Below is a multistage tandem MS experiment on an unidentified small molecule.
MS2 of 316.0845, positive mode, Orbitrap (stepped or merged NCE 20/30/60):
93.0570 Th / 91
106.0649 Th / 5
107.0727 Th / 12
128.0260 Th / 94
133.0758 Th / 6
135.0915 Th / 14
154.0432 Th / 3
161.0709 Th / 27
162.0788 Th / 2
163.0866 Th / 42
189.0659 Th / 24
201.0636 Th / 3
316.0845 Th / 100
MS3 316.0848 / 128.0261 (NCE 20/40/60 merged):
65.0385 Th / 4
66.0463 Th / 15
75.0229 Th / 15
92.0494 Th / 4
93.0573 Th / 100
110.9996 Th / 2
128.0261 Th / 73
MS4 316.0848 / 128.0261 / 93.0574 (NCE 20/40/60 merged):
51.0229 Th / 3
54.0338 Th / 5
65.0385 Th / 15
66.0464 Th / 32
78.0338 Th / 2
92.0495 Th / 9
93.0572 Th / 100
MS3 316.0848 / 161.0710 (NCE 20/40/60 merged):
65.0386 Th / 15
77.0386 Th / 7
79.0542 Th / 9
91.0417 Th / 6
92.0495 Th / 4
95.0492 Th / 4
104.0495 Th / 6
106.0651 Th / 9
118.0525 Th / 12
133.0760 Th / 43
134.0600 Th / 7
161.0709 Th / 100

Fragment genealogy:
C16H15ClN3O2+, minus C10H8N2O2 gives C6H7ClN+, minus Cl gives C6H7N+
C16H15ClN3O2+, minus C7H6ClNO gives C9H9N2O+
{"adduct": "[M+H]+", "formula": "C16H14ClN3O2", "smiles": "CN1C(=O)Cc2cc(NC(=O)Nc3cccc(Cl)c3)ccc21"}
